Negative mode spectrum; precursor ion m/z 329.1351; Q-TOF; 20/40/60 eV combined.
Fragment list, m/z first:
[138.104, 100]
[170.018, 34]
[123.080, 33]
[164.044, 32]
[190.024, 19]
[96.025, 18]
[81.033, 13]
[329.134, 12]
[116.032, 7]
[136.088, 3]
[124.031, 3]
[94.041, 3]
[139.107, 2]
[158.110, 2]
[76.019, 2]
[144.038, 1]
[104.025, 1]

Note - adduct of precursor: [M-H]-
Which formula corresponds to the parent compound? C13H17F3N6O
Label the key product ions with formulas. 190.024 C6H3F3N3O-; 170.018 C6H2F2N3O-; 164.044 C5H5F3N3-; 138.104 C7H12N3-; 116.032 C5H4F2N-
Present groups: urea; pyrazole; trifluoromethyl
Structure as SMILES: Cn1nc(CCC)cc1NC(=O)Nc1ccn(CC(F)(F)F)n1
